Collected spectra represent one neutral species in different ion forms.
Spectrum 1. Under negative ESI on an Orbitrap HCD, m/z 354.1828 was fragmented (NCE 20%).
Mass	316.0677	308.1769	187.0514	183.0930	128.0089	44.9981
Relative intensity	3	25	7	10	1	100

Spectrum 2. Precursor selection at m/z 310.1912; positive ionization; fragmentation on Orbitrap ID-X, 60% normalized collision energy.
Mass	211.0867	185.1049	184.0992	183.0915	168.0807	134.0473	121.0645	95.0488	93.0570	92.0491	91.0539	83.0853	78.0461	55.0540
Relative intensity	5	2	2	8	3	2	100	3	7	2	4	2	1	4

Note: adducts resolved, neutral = 309.1846 from 354.1828 as [M+HCOO]-, 309.1839 from 310.1912 as [M+H]+.
Question: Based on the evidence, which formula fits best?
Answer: C19H23N3O
Question: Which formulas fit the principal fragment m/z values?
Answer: from the [M+H]+ precursor, 211.0867 C13H11N2O+; 183.0915 C12H11N2+; 95.0488 C6H7O+; 93.0570 C6H7N+; 55.0540 C4H7+
Question: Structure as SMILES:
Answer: c1cccc(Nc2ccc(NC(=O)NC3CCCCC3)cc2)c1
